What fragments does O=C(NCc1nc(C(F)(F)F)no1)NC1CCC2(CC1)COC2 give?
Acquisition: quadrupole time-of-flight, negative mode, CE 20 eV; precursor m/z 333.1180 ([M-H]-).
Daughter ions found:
71.026 465
103.011 23
111.019 33
146.018 348
166.024 999
171.996 97
192.003 645
195.113 70
195.118 38
211.108 45
290.112 175
333.118 269
